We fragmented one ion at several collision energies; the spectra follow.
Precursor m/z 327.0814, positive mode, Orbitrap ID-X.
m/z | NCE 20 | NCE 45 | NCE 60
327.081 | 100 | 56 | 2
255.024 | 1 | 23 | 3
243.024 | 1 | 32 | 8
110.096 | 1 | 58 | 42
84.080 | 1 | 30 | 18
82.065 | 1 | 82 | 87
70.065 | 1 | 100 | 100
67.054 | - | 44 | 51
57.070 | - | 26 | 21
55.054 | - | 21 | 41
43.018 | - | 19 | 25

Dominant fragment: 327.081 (C13H20BrN4O+) at low energy, 70.065 (C4H8N+) at high energy.
{"adduct": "[M+H]+", "formula": "C13H19BrN4O", "smiles": "Brc1cnc(NC2CCN(C3CCOCC3)C2)nc1", "name": "5-bromo-N-[1-(oxan-4-yl)pyrrolidin-3-yl]pyrimidin-2-amine"}
